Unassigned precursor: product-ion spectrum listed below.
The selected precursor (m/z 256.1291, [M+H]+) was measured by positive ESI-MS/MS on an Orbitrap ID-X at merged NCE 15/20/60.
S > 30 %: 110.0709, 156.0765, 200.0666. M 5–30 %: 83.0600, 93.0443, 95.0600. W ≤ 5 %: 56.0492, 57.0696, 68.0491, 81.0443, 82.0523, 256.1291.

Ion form [M+H]+; neutral M computed as 256.1291 - 1.0073 = 255.1218.
Formula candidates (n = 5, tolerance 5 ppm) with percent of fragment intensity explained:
C11H17N3O4 -0.3 ppm, 100%
C9H19F2N3OS +0.5 ppm, 29%
C6H18ClN7O2 +3.0 ppm, 21%
m/z 156.0765: C6H10N3O2+ (C11H17N3O4); unassigned (C9H19F2N3OS).
Since C11H17N3O4 explains more fragment intensity than any rival, it was chosen (-0.3 ppm, RDBE 5).
Taking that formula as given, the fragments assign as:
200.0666 C7H10N3O4+, loss of butene (C4H8)
156.0765 C6H10N3O2+, loss of a Boc group, as isobutene + CO2 (C5H8O2)
110.0709 C5H8N3+, loss of C6H10O4; histidine immonium
95.0600 C5H7N2+, loss of C6H11NO4
93.0443 C5H5N2+, loss of C6H13NO4
83.0600 C4H7N2+, loss of C7H11NO4
82.0523 C4H6N2+, loss of C7H12NO4
Likely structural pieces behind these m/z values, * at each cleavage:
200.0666 *OC(=O)NC(Cc1cnc[nH]1)C(=O)O
156.0765 *NC(Cc1cnc[nH]1)C(=O)O
110.0709 *NC(*)Cc1cnc[nH]1
95.0600 *C(*)Cc1cnc[nH]1
Class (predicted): Organic acids and derivatives > Carboxylic acids and derivatives > Amino acids, peptides, and analogues
Identified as Boc-His-OH (C11H17N3O4); SMILES: CC(C)(C)OC(=O)NC(Cc1cnc[nH]1)C(=O)O
